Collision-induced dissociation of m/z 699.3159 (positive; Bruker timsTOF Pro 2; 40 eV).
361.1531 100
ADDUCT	[2M+Na]+
NEUTRAL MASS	338.1630
FORMULA	C20H22N2O3
RDBE	11
